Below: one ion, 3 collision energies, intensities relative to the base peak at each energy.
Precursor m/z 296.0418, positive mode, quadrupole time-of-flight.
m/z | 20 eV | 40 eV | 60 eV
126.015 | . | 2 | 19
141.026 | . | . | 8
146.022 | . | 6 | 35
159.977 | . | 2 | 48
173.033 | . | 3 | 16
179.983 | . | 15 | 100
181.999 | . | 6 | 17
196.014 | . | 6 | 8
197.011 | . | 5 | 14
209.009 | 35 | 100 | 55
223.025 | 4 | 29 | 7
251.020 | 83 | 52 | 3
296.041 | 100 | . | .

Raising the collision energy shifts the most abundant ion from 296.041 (C10H10ClF3N3O2+) to 179.983 (C6H2ClF3N+).
Q: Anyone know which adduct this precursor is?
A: [M+H]+
Q: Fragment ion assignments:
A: 251.020 C9H7ClF3N2O+; 223.025 C8H7ClF3N2+; 209.009 C7H5ClF3N2+; 197.011 C8H6ClN2O2+; 181.999 C6H4ClF3N+; 179.983 C6H2ClF3N+; 173.033 C7H4F3N2+; 146.022 C6H3F3N+
Q: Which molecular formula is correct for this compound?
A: C10H9ClF3N3O2
Q: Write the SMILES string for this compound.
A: NC(=O)C1(O)CN(c2ncc(C(F)(F)F)cc2Cl)C1
Q: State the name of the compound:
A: 1-[3-chloro-5-(trifluoromethyl)pyridin-2-yl]-3-hydroxyazetidine-3-carboxamide
